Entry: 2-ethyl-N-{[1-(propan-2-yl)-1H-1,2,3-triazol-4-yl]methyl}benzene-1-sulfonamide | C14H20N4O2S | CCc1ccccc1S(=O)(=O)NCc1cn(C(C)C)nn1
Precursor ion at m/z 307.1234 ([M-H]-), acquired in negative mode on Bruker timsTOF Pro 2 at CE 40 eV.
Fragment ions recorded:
w [below 5%]:
77.966 [NO2S-]	109.075 [C6H9N2-]	110.071 [C5H8N3-]	121.065
m [5-30%]:
105.071 [C8H9-]	194.028
s [above 30% of base peak]:
169.033 [C8H9O2S-]	184.043 [C8H10NO2S-]	235.055
